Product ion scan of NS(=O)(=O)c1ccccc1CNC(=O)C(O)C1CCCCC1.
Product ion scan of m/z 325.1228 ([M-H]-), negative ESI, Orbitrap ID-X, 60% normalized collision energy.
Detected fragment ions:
61.9700:172 63.9619:65 78.9727:102 79.9806:640 92.0500:438 111.0810:52 134.0061:70 141.0010:99 156.0117:412 168.0116:58 170.0275:48 183.0112:775 184.0191:62 185.0381:999 197.0273:63
